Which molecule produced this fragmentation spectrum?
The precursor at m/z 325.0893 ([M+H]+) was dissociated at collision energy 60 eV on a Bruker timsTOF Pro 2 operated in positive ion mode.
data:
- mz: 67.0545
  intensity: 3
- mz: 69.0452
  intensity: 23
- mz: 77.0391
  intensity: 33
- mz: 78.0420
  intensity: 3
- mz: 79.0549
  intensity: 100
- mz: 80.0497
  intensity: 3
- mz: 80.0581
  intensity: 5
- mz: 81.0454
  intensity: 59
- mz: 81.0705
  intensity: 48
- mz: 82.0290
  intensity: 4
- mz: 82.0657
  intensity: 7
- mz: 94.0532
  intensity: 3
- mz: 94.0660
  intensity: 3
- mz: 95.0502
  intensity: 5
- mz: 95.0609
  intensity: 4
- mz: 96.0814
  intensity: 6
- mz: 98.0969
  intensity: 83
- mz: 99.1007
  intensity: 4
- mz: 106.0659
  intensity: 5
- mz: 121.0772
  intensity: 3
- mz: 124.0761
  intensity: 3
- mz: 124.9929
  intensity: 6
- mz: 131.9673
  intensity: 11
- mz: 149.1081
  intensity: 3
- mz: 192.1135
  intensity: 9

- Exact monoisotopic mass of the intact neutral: 324.0812
- Precursor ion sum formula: C14H18ClN4OS+
- Annotate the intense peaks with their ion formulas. 98.0969 C6H12N+, 81.0705 C6H9+, 81.0454 C4H5N2+, 79.0549 C6H7+, 77.0391 C6H5+
- Ion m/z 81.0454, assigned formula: C4H5N2+
- Product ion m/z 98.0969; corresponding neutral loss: C8H6ClN3OS
- Which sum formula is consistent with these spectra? C14H17ClN4OS
- DBE: 8
- Present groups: urea; piperidine; thiophene; pyrazole; aryl chloride
- SMILES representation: O=C(Nc1ccsc1Cl)N1CCC(Cn2cccn2)CC1
